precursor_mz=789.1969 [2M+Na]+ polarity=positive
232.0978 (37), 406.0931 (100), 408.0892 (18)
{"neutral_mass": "383.1037", "formula": "C20H18ClN3O3", "smiles": "O=C(c1ccccc1-c1nc(-c2cccc(Cl)c2)no1)N1CCCC(O)C1", "instrument": "Bruker timsTOF Pro 2", "collision_energy": "60 eV", "ccs": "252.7"}
